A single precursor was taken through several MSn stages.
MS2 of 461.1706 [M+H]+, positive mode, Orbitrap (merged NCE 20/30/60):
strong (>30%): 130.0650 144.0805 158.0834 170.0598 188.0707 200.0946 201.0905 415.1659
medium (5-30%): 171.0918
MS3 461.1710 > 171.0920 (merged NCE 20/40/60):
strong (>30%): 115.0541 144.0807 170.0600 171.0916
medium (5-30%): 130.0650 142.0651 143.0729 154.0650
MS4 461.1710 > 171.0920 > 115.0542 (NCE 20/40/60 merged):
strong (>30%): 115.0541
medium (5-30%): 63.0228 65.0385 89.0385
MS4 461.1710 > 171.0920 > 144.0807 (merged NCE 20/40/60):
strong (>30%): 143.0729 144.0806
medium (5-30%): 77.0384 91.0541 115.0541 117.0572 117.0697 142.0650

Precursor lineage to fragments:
C26H25N2O6+ -(C15H14O6)-> C11H11N2+ -(C2H4N2)-> C9H7+
C26H25N2O6+ -(C15H14O6)-> C11H11N2+ -(CHN)-> C10H10N+
{"formula": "C26H24N2O6", "smiles": "Cc1c(OCC(=O)NC(Cc2c[nH]c3ccccc23)C(=O)O)ccc2c3c(c(=O)oc12)CCC3", "name": "EiM07-17170"}
